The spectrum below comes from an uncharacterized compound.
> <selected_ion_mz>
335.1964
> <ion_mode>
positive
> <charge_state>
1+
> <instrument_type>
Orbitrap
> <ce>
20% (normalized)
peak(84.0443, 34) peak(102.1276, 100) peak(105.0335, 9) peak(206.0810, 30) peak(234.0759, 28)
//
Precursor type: [M+H]+
Based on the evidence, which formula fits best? C18H26N2O4
Proposed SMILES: CCCN(CCC)C(=O)C(CCC(=O)O)NC(=O)c1ccccc1
Give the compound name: proglumide
